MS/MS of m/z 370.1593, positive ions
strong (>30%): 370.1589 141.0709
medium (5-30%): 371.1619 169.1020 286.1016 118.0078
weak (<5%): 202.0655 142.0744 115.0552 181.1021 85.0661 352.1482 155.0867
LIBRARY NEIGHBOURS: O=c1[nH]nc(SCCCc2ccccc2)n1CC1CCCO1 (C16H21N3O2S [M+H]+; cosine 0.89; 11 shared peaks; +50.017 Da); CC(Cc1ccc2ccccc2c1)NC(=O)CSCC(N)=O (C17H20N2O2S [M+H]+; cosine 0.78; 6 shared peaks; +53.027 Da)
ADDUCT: [M+H]+
CANDIDATE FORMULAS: C20H23N3O2S (+2.5 ppm), C13H23F3N5O2P (-5.8 ppm), C17H24F5NS (-8.0 ppm); 75 CHNOPSFCl formulas within 10 ppm
FORMULA: C20H23N3O2S
FRAGMENTS: 286.1016 C15H16N3OS+, 169.1020 C13H13+, 141.0709 C11H9+, 118.0078 C2H4N3OS+
RDBE: 11
SMILES: O=c1[nH]nc(SCCCc2cccc3ccccc23)n1CC1CCCO1
INSTRUMENT: Bruker timsTOF Pro 2
COLLISION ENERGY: stepped 20/40/60 eV
CCS: 178.8
